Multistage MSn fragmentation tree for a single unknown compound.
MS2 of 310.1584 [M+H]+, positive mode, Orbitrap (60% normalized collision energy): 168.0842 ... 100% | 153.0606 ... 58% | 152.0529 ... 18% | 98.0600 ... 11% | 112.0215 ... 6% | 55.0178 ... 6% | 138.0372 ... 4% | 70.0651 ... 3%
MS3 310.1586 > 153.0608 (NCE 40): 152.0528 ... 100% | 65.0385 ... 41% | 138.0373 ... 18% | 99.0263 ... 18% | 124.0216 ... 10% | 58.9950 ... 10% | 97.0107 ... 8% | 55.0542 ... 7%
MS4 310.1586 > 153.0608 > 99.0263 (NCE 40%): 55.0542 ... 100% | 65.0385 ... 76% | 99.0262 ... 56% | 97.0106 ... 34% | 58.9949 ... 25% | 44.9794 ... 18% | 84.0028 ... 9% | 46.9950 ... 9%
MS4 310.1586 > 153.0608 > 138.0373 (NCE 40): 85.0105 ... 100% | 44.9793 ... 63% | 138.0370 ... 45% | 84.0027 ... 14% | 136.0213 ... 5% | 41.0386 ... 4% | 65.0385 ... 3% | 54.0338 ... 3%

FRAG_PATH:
C15H24N3O2S+ -(C7H13N2O2)-> C8H11NS+ -(CH3)-> C7H8NS+
- Write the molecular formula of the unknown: C15H23N3O2S
- Structure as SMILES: CC(NC(=O)C1CCCC(=O)N1)c1nc(C(C)(C)C)cs1
